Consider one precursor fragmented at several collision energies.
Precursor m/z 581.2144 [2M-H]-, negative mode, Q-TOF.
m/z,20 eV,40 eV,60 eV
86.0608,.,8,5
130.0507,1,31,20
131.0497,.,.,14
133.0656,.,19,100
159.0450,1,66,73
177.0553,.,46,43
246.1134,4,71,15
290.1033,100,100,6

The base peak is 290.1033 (C15H16NO5-) when the collision energy is low and 133.0656 (C9H9O-) when it is high.
1. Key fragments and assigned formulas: 290.1033 C15H16NO5-, 246.1134 C14H16NO3-, 159.0450 C10H7O2-, 133.0656 C9H9O-, 131.0497 C9H7O-, 130.0507 C5H8NO3-
2. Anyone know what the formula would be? C15H17NO5
3. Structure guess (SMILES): c1cccc2c1OCC(C(=O)N1CCOCC1C(=O)O)C2
